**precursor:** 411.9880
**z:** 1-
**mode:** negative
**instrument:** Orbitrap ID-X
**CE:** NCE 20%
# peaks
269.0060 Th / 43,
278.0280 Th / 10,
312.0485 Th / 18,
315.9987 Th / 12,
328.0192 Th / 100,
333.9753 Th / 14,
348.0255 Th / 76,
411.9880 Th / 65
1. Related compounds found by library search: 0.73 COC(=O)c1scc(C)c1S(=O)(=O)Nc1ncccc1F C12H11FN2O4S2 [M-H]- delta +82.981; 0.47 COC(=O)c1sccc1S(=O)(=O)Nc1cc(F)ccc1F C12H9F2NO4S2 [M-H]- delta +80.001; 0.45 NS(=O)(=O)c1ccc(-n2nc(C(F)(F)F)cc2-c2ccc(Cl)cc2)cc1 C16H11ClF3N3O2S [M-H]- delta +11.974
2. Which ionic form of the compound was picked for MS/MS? [M-H]-
3. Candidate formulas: C17H13ClFNO4S2 (-1.4 ppm), C10H10ClFN5O8P (+3.2 ppm), C9H12Cl2F3N5O4S (+3.3 ppm); 117 CHNOPSFCl formulas within 5 ppm
4. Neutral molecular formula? C17H13ClFNO4S2
5. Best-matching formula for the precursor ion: C17H12ClFNO4S2-
6. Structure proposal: COC(=O)c1sc2cccc(F)c2c1S(=O)(=O)Nc1ccc(C)c(Cl)c1
